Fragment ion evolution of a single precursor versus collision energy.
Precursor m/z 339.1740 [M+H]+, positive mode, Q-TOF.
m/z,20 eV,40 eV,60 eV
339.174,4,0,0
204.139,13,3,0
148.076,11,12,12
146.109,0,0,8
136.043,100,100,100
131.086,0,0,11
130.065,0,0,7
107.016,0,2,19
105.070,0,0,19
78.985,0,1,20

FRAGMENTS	204.139 C13H18NO+, 148.076 C9H10NO+, 136.043 C4H10NO2S+, 131.086 C10H11+, 107.016 C3H7O2S+, 105.070 C8H9+, 78.985 CH3O2S+
FORMULA	C17H26N2O3S
SMILES	CC(C)(C)c1ccc(CCNC(=O)N2CCS(=O)(=O)CC2)cc1
NAME	N-[2-(4-tert-butylphenyl)ethyl]-1,1-dioxo-1lambda6-thiomorpholine-4-carboxamide
